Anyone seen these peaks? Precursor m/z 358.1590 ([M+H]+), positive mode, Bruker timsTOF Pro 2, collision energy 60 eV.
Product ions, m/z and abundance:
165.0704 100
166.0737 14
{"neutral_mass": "357.1511", "candidate_formulas": "C13H22F3N3O5 (+1.6 ppm), C19H23N3O2S (+1.8 ppm), C15H23N3O7 (-5.3 ppm), C10H22F2N7O3P (+7.7 ppm), C17H22F3N3S (+8.6 ppm); 68 CHNOPSFCl formulas within 10 ppm", "formula": "C19H23N3O2S", "fragments": "165.0704 C13H9+", "rdbe": "10", "smiles": "C1CN(S(=O)(=O)N(C)C)CCN1C1c2ccccc2-c2ccccc21"}
